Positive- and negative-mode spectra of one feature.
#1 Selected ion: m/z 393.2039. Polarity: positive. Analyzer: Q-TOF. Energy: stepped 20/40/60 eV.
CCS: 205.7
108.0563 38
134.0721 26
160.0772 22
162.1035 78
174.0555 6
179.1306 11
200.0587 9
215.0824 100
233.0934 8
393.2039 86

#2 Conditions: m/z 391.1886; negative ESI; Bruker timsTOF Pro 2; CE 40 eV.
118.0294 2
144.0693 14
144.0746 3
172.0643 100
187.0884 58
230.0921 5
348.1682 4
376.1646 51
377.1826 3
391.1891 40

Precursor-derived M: 392.1966 from 393.2039 as [M+H]+, 392.1959 from 391.1886 as [M-H]-.
FORMULA	C21H24N6O2
FRAGMENTS	from the [M+H]+ precursor, 215.0824 C12H11N2O2+; 179.1306 C9H15N4+; 162.1035 C9H12N3+; 134.0721 C7H8N3+; 108.0563 C5H6N3+
SMILES	COc1cccc(-c2nc(C(=O)NC3CCN(c4ncccn4)CC3)c(C)[nH]2)c1
